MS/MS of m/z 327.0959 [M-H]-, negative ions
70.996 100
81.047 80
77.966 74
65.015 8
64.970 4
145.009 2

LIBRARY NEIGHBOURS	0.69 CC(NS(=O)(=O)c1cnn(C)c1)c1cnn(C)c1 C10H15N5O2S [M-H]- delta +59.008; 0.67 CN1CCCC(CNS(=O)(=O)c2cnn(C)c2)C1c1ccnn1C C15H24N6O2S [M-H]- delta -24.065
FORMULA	C13H20N4O2S2
FRAGMENTS	81.047 C4H5N2-, 77.966 NO2S-, 65.015 C3HN2-, 64.970 HO2S-
GROUPS	sulfonamide; pyrazole; thiazole
SMILES	Cn1cc(S(=O)(=O)NCCc2csc(C(C)(C)C)n2)cn1
INSTRUMENT	Bruker timsTOF Pro 2
COLLISION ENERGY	60 eV
CCS	186.1
